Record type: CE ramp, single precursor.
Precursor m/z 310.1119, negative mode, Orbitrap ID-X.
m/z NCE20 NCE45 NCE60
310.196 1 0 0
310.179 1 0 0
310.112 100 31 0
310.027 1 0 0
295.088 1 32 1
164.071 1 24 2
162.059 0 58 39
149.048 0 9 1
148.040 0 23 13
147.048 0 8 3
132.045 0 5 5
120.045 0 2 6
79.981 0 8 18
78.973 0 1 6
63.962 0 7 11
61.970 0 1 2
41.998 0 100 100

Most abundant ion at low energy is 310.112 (C15H20NO4S-); at high energy it is 41.998 (CNO-).
Which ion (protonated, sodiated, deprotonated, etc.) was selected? [M-H]-. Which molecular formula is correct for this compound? C15H21NO4S. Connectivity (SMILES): COc1ccc(C(=O)NS(=O)(=O)C2CCCCC2)c(C)c1.
